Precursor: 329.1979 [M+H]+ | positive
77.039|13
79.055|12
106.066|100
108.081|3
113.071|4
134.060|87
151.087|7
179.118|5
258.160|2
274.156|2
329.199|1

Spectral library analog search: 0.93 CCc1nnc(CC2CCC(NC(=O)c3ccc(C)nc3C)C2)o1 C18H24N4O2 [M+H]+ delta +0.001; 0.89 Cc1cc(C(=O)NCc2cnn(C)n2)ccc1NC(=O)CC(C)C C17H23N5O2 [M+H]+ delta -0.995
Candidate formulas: C18H24N4O2 (+2.1 ppm), C10H29ClN8S (-5.5 ppm), C17H28O6 (+6.2 ppm), C15H28N4O2S (-8.1 ppm); 29 CHNOPSFCl formulas within 10 ppm
Formula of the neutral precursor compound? C18H24N4O2
Annotated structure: CCc1nnc(CC2CCC(NC(=O)c3c(C)cncc3C)C2)o1
Instrument: Bruker timsTOF Pro 2
Collision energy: 40 eV
CCS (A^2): 181.3
